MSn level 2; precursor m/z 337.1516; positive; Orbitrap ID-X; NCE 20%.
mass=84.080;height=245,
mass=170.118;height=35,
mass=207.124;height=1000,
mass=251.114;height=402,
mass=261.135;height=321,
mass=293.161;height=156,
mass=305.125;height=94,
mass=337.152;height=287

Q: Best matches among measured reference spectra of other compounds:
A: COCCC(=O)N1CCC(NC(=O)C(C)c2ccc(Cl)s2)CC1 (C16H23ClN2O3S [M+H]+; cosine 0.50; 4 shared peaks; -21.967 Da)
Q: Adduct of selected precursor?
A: [M+H]+
Q: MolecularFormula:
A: C15H20N4O5
Q: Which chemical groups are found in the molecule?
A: carboxylic acid; amide; methoxy; piperidine
Q: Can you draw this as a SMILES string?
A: COCCC(=O)N1CCC(NC(=O)c2cnc(C(=O)O)cn2)CC1
